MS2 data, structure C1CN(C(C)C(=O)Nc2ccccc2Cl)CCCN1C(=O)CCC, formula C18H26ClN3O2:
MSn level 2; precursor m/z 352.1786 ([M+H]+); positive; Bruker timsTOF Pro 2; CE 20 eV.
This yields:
{"mzs": [127.1235,128.1077,140.1074,197.1656,282.1371,352.1799],
 "intensities": [5,5,3,100,5,34]}
CCS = 187.2
